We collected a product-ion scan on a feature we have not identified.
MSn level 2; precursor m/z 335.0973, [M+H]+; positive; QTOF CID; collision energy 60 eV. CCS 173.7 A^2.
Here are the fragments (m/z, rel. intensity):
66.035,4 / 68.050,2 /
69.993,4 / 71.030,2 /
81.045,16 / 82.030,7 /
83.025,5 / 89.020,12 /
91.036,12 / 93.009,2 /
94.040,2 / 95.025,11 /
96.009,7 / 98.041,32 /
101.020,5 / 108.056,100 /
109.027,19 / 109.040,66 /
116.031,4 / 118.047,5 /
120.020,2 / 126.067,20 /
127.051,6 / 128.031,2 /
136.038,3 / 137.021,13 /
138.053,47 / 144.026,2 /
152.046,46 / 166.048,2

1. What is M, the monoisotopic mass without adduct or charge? 334.0889
2. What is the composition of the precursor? C12H14F3N4O4+
3. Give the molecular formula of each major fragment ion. 152.046 C6H6N3O2+, 138.053 C5H7F3N+, 137.021 C5H4F3O+, 127.051 C5H7N2O2+, 109.027 C4H4F3+, 108.056 C5H6N3+, 91.036 C4H5F2+, 89.020 C4H3F2+
4. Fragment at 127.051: C5H7N2O2+
5. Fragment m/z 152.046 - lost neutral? C6H8F3NO2
6. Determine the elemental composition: C12H13F3N4O4
7. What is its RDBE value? 7
8. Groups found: carboxylic acid, methoxy, urea, pyrrolidine, pyrimidine, trifluoromethyl
9. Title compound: (3S,4S)-1-[(2-methoxypyrimidin-4-yl)carbamoyl]-4-(trifluoromethyl)pyrrolidine-3-carboxylic acid
10. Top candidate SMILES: COc1nccc(NC(=O)N2CC(C(=O)O)C(C(F)(F)F)C2)n1
